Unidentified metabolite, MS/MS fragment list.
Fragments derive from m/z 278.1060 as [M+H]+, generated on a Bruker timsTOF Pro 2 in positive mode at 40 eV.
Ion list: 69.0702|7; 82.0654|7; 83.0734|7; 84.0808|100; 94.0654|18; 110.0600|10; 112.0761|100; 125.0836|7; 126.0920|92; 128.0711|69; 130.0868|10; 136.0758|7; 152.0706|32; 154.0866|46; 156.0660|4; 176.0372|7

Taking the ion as [M+H]+, the neutral mass is 278.1060 - 1.0073 = 277.0987 Da.
10 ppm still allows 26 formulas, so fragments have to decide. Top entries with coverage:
C9H13F2N5O3 +0.3 ppm, 99%
C11H19NO5S +1.2 ppm, 100%
C11H16FNO6 +9.2 ppm, 100%
Both C11H19NO5S and C11H16FNO6 account for the product ions equally. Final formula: C11H19NO5S (+1.2 ppm, RDBE 3).
Annotated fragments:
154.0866 C8H12NO2+, loss of C3H8O3S
128.0711 C6H10NO2+, loss of C5H10O3S
126.0920 C7H12NO+, loss of C4H8O4S
112.0761 C6H10NO+, loss of C5H10O4S
84.0808 C5H10N+, loss of C6H10O5S; tetrahydropyridinium (piperidine type)
Assign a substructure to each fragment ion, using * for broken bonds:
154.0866 *CC(=O)N1CCCC(C(*)=O)C1
128.0711 *N1CCCC(C(=O)O)C1
126.0920 *CC(=O)N1CCCC(*)C1
84.0808 *C1CCCN(*)C1
ID: CC(C)S(=O)(=O)CC(=O)N1CCCC(C(=O)O)C1  FORMULA: C11H19NO5S
Stereochemistry: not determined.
